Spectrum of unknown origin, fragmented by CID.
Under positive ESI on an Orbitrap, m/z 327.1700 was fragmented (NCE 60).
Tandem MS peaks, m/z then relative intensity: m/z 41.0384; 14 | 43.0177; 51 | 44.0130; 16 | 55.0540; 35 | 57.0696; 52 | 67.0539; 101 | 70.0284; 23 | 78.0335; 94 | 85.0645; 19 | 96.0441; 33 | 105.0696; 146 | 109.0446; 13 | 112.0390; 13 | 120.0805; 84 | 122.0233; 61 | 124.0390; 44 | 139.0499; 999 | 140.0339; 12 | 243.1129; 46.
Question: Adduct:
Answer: [M+H]+
Question: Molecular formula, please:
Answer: C19H22N2O3
Question: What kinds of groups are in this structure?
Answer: amide; benzene ring; pyridine
Question: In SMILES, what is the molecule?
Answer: CC(NC(=O)c1ccc(OC2CCOCC2)nc1)c1ccccc1
